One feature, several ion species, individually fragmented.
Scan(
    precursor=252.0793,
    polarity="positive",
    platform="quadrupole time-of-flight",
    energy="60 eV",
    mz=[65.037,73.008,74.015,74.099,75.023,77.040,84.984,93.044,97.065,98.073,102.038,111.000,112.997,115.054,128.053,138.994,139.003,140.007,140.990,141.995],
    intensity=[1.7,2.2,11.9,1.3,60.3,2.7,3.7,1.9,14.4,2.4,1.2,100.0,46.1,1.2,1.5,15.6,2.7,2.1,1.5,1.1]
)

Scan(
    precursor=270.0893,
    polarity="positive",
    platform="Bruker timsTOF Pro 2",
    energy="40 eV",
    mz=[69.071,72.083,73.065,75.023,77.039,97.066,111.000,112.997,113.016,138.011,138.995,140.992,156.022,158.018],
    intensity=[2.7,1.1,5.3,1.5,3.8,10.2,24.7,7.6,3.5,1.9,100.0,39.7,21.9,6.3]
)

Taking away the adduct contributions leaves 269.0826 from 252.0793 as [M+H-H2O]+; 269.0820 from 270.0893 as [M+H]+.
FORMULA	C13H16ClNO3
FRAGMENTS	from the [M+H-H2O]+ precursor, 138.994 C7H4ClO+; 111.000 C6H4Cl+; 97.065 C6H9O+; 75.023 C6H3+; 74.015 C6H2+
SMILES	N(C(=O)c1ccccc1Cl)C(C)(CC)CC(=O)O
